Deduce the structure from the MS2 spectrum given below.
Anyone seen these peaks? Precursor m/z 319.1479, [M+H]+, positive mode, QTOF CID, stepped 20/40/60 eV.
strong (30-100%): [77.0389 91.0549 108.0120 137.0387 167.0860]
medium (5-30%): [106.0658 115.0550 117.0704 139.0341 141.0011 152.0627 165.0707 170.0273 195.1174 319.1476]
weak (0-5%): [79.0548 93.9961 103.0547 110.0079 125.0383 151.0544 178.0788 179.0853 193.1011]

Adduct [M+H]+ -> M = 319.1479 - 1.0073 = 318.1406 Da
Elemental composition C17H22N2O2S (+1.3 ppm, RDBE 8), picked from 44 formulas within 10 ppm.
Fragment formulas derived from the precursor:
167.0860 C13H11+, loss of C4H12N2O2S
165.0707 C13H9+, loss of C4H14N2O2S
117.0704 C9H9+, loss of C8H14N2O2S
115.0550 C9H7+, loss of C8H16N2O2S
108.0120 C2H6NO2S+, loss of C15H17N
91.0549 C7H7+, loss of C10H16N2O2S; benzyl/tropylium
77.0389 C6H5+, loss of C11H18N2O2S; phenyl
The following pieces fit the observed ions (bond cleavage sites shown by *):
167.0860 *C(c1ccccc1)c1ccccc1
165.0707 *C(c1ccccc1)c1ccccc1
108.0120 *S(=O)(=O)N(C)C
In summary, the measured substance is CN(C)S(=O)(=O)NCCC(c1ccccc1)c1ccccc1, of composition C17H22N2O2S.
